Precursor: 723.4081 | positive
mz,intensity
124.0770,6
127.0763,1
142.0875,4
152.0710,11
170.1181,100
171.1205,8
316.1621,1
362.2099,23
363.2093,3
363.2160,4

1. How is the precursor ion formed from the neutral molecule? [2M+H]+
2. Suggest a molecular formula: C19H27N3O4
3. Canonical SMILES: O(CC)C(=O)C1CCCN(CC(=O)Nc2ccc(C(=O)N(C)C)cc2)C1
4. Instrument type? Bruker timsTOF Pro 2
5. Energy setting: 60 eV
6. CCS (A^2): 279.0
